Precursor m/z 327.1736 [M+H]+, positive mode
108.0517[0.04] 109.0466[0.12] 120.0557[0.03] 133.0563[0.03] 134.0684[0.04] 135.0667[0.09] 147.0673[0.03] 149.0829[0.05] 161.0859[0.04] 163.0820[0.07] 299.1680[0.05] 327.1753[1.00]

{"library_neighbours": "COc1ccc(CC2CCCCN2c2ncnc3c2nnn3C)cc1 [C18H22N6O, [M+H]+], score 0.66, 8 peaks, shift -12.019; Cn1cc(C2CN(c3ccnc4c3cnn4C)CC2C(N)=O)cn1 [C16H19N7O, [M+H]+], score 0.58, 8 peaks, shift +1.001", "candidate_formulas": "C17H19FN6 (+2.5 ppm), C13H25ClF2N4O (-6.7 ppm), C14H25F3N2OS (+7.2 ppm), C12H26N2O8 (-7.9 ppm); 38 CHNOPSFCl formulas within 10 ppm", "formula": "C17H19FN6", "precursor_ion": "C17H20FN6+", "fragments": "163.0820 C10H10FN+, 109.0466 C7H6F+", "diagnostic_ions": "109.0466 = fluorobenzyl", "smiles": "Cn1nnc2c(N3CCCCC3Cc3ccccc3F)ncnc21", "instrument": "Bruker timsTOF Pro 2", "collision_energy": "20/40/60 eV combined", "ccs": "170.2"}
